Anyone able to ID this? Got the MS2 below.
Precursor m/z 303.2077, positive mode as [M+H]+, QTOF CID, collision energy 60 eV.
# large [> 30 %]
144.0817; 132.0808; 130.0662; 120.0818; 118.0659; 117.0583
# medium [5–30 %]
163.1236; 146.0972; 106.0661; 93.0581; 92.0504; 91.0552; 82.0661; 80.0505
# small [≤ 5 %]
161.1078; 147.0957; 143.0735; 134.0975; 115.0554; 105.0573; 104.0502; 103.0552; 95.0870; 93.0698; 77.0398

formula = C18H26N2O2
smiles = C1CN(C(=O)C2CCCOC2CC)CCC1c1ccncc1
